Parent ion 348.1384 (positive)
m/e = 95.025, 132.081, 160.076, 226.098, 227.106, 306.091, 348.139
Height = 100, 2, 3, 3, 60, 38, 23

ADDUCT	[M+H]+
CANDIDATE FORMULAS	C10H21N9OS2 (+0.2 ppm), C17H21N3O3S (+2.2 ppm), C14H28ClF2NS2 (-2.5 ppm), C14H25N3O3S2 (-7.5 ppm), C22H21NOS (-9.4 ppm); 72 CHNOPSFCl formulas within 10 ppm
FORMULA	C17H21N3O3S
NEUTRAL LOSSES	C3H6 (propene) to 306.091
SMILES	CC(C)n1nccc1C(=O)N1CCCc2cc(S(C)(=O)=O)ccc21
INSTRUMENT	Bruker timsTOF Pro 2
COLLISION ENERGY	20/40/60 eV combined
CCS	184.9
